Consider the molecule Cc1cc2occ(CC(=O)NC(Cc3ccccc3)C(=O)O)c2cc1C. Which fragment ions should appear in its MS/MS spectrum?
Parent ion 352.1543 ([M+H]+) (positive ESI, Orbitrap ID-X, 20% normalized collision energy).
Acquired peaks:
strong (>30%): 120.0808 166.0863 306.1489
medium (5-30%): 159.0806 261.1273
weak (<5%): 184.0757 247.1118 289.1223 352.1541
